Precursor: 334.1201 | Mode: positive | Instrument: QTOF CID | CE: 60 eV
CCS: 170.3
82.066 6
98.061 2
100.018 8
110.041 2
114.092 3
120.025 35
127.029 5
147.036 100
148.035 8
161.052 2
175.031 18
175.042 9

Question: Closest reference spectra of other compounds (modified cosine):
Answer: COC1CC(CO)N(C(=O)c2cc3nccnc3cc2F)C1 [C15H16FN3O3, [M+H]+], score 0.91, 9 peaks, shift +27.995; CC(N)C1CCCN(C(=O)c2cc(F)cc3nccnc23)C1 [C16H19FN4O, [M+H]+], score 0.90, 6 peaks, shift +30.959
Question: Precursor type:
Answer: [M+H]+
Question: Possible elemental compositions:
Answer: C16H16FN3O4 (+1.0 ppm), C9H22ClFN5O3P (-1.4 ppm), C9H13F2N9O3 (+5.6 ppm); 68 CHNOPSFCl formulas within 10 ppm
Question: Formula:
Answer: C16H16FN3O4
Question: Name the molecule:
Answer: 1-(7-fluoroquinoxaline-5-carbonyl)-2-(methoxymethyl)pyrrolidine-2-carboxylic acid
Question: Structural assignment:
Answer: COCC1(C(=O)O)CCCN1C(=O)c1cc(F)cc2nccnc12
